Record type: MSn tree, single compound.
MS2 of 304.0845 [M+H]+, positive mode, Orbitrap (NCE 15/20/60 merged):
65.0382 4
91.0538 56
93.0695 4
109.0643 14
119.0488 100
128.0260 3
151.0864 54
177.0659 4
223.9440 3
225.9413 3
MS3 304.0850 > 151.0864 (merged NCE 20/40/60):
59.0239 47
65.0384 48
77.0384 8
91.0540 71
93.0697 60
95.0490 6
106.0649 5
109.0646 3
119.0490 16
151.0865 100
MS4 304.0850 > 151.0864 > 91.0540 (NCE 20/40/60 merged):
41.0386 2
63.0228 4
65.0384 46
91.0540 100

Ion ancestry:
C15H15ClN3O2+ -(C7H4ClNO)-> C8H11N2O+ -(CH4N2O)-> C7H7+
formula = C15H14ClN3O2
smiles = Cc1ccccc1C(=O)NNC(=O)Nc1ccc(Cl)cc1
name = N-(4-chlorophenyl)-2-(2-methylbenzoyl)hydrazinecarboxamide
